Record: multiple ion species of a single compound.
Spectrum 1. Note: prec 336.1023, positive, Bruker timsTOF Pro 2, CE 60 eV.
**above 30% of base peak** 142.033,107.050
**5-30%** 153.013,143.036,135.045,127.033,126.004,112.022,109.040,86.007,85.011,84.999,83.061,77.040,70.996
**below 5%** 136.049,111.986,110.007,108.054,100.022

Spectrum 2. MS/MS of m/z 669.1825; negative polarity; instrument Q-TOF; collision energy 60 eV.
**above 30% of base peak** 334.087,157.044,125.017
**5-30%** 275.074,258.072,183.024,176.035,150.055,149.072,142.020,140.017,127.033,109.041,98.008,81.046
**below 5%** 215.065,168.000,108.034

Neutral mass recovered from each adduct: 335.0950 from 336.1023 as [M+H]+, 335.0949 from 669.1825 as [2M-H]-.
MolecularFormula:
C15H17N3O4S
Assigned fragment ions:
from the [M+H]+ precursor, 153.013 C6H5N2OS+, 142.033 C6H8NOS+, 135.045 C8H7O2+, 107.050 C7H7O+, 84.999 C3H3NS+
Compound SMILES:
COCc1nc(CNC(=O)NCc2ccc(C(=O)O)cc2)cs1
